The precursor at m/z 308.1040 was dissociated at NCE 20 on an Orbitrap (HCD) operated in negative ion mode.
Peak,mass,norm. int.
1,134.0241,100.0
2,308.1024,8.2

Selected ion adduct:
[M-H]-
Neutral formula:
C17H15N3O3
MS2 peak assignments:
134.0241 C7H4NO2-
Molecular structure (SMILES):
N(=Cc1ccccc1)NC(=O)CCn1c(=O)oc2ccccc21
